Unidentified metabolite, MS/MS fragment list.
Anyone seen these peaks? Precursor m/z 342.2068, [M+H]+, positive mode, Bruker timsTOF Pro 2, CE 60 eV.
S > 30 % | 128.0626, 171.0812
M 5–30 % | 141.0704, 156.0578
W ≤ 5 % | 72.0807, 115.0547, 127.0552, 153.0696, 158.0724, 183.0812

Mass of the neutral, [M+H]+ basis: 342.2068 - 1.0073 = 341.1995 Da
Formula: C21H27NO3, +1.3 ppm, RDBE 9 (one of 30 candidates at 10 ppm).
Annotated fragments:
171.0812 C12H11O+, loss of C9H17NO2
156.0578 C11H8O+, loss of C10H20NO2
141.0704 C11H9+, loss of C10H19NO3
128.0626 C10H8+, loss of C11H20NO3
115.0547 C9H7+, loss of C12H21NO3
Substructures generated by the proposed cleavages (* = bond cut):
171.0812 *Cc1cccc2ccc(OC)cc12
156.0578 *c1cccc2ccc(OC)cc12
141.0704 *Cc1cccc2ccc(*)cc12
128.0626 *c1ccc2cccc(*)c2c1
The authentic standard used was 2-(7-methoxynaphthalen-1-yl)-N-(oxan-4-yl)-N-(propan-2-yl)acetamide, C21H27NO3, SMILES CC(C)N(C(=O)Cc1cccc2ccc(OC)cc12)C1CCOCC1.
